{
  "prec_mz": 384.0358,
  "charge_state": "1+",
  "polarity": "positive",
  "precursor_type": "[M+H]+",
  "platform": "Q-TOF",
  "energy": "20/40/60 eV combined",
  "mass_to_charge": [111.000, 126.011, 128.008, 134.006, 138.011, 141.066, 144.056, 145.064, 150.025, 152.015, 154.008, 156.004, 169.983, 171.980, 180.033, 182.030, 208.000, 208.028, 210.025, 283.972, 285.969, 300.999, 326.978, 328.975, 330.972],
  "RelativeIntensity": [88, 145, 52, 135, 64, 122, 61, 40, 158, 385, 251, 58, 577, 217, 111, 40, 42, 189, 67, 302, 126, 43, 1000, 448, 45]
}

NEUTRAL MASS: 383.0277
PRECURSOR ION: C14H15ClN5O2S2+
FORMULA: C14H14ClN5O2S2
RDBE: 10
SMILES: C=CCNC(=O)NC(=O)CSc1nnc(Nc2ccccc2Cl)s1
